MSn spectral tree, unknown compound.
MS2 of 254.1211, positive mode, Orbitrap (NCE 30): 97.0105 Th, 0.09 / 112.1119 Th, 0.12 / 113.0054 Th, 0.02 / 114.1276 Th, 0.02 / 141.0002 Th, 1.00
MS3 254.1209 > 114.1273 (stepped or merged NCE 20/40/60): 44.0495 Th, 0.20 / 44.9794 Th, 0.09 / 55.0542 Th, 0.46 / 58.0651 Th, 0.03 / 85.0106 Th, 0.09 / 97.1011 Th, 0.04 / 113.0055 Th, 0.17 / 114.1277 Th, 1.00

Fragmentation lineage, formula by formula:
C13H20NO2S+ -(C6H4O2S)-> C7H16N+
adduct	[M+H]+
formula	C13H19NO2S
smiles	CC1CCCC(C)N1Cc1ccc(C(=O)O)s1
